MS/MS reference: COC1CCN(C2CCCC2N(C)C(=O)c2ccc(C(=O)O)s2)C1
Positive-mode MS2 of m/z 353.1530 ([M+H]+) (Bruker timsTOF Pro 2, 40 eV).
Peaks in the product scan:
{"mass": [98.0974,110.9906,129.0012,154.9806,186.0228,252.0698],
 "intensity": [6,12,6,100,61,86]}
Ion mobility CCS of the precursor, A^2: 184.6
